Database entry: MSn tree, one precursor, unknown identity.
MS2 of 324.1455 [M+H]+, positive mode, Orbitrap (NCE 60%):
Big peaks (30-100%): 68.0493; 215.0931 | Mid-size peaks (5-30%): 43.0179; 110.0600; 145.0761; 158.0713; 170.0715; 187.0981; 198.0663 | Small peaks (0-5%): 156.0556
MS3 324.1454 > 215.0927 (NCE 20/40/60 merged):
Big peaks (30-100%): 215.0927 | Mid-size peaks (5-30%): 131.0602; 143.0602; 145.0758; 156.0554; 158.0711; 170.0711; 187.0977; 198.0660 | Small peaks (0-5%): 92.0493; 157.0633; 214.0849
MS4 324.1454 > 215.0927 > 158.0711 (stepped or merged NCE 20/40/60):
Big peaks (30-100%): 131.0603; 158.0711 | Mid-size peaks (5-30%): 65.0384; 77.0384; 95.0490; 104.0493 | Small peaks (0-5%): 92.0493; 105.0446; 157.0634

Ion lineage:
C17H18N5O2+ -(C6H7NO)-> C11H11N4O+ -(C2H3NO)-> C9H8N3+
Q: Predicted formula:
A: C17H17N5O2
Q: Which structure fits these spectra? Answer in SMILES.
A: Cc1noc(C)c1CN1CC(O)=C(c2nc3ccccc3[nH]2)C1=N
